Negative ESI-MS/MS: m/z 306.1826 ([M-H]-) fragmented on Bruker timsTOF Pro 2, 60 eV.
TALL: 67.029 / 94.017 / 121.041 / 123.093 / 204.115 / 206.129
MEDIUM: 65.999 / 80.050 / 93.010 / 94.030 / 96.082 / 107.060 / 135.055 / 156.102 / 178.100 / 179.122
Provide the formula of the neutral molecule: C16H25N3O3. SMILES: CC(C)(C)n1cc(C(=O)N2CCCCC2CCC(=O)O)cn1. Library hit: 3-[1-(1-tert-butyl-1H-pyrazole-4-carbonyl)piperidin-2-yl]propanoic acid.
